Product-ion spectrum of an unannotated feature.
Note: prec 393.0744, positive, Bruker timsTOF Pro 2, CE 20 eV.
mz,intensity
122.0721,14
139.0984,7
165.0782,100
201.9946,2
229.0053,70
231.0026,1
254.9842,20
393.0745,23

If [M+H]+ is correct, the neutral compound is 393.0744 - 1.0073 = 392.0671 Da.
Taking C15H14Cl2N8O from the 213 candidates at 10 ppm (+0.9 ppm error, RDBE 12).
Assign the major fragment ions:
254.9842 C9H5Cl2N4O+, loss of C6H10N4
229.0053 C8H7Cl2N4+, loss of C7H8N4O
139.0984 C6H11N4+, loss of C9H4Cl2N4O
122.0721 C6H8N3+, loss of C9H7Cl2N5O
Rough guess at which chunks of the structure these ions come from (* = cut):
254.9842 *C(=O)Nc1cnn(-c2ncc(Cl)cc2Cl)c1
229.0053 *Nc1cnn(-c2ncc(Cl)cc2Cl)c1
139.0984 *N1CCC(c2nnc[nH]2)C1
122.0721 *CCC(C*)c1nnc[nH]1
Correct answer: O=C(Nc1cnn(-c2ncc(Cl)cc2Cl)c1)N1CCC(c2nnc[nH]2)C1 with formula C15H14Cl2N8O
